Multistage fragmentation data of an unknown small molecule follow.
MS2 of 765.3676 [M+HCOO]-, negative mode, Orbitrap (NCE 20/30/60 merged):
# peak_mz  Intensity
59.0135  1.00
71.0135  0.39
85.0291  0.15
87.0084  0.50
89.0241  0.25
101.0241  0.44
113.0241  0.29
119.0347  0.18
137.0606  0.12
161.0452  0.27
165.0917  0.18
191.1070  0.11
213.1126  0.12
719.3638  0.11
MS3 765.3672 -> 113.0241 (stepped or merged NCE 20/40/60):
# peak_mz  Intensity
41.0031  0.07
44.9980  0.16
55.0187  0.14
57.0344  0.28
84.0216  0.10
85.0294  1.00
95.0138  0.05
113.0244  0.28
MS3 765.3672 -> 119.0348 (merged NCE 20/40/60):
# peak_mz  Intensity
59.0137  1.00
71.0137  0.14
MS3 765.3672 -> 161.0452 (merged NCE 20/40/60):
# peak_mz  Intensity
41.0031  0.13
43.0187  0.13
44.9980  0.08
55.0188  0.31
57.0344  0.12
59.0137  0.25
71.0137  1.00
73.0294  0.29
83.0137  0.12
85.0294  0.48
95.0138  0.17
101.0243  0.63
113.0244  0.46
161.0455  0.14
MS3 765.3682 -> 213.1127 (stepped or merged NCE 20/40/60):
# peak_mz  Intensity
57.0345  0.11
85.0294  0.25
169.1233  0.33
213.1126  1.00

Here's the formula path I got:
C39H57O15- -(C34H52O12)-> C5H5O3-
C39H57O15- -(C35H50O11)-> C4H7O4-
C39H57O15- -(C33H48O10)-> C6H9O5-
C39H57O15- -(C28H40O11)-> C11H17O4-
formula	C38H56O13
smiles	CC(=O)OC(C)(C)C=CC(=O)C(C)(O)C1C(O)CC2(C)C3CC=C4C(CC(OC5OC(CO)C(O)C(O)C5O)C(=O)C4(C)C)C3(C)C(=O)CC12C
name	Arvenin I
main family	Cucurbitaceae
